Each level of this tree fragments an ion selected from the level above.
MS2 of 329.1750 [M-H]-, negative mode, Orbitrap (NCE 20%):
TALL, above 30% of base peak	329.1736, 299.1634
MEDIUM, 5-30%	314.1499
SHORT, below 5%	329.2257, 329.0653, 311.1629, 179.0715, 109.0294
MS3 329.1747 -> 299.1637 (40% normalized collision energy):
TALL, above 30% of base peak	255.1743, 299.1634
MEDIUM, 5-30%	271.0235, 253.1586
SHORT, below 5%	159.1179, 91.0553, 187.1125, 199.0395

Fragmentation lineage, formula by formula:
C20H25O4- -(CH2O)-> C19H23O3-
{"formula": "C20H26O4", "smiles": "COc1cc(CCC(O)CC(O)CCc2ccccc2)ccc1O", "name": "1-(4-hydroxy-3-methoxyphenyl)-7-phenylheptane-3,5-diol", "main_family": "Zingiberaceae"}
